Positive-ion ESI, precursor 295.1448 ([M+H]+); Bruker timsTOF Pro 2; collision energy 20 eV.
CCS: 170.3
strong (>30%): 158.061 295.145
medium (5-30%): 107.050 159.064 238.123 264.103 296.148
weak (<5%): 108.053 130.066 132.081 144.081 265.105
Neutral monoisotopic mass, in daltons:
294.1368
Candidate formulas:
C11H18N8S (0.0 ppm), C18H18N2O2 (+2.4 ppm), C10H22N4O4S (+4.6 ppm), C11H15FN8O (+7.6 ppm), C11H23FN4S2 (+9.2 ppm); 25 CHNOPSFCl formulas within 10 ppm
Write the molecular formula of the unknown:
C18H18N2O2
Neutral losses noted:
CH5N (methylamine) to 264.103
Assigned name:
N-[(3-hydroxyphenyl)methyl]-N,1-dimethyl-1H-indole-4-carboxamide
Enter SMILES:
CN(Cc1cccc(O)c1)C(=O)c1cccc2c1ccn2C
